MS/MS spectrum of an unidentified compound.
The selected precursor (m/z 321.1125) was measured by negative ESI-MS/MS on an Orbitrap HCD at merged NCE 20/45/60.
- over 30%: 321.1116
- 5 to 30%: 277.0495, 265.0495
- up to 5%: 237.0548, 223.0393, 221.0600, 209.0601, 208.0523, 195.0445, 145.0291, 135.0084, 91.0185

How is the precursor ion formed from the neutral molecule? [M-H]-. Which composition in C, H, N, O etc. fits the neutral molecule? C20H18O4. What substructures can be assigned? phenol, benzene ring, prenyl. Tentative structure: CC(C)=CCc1cc(-c2coc3cc(O)ccc3c2=O)ccc1O. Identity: Neobavaisoflavone. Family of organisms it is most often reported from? Fabaceae.
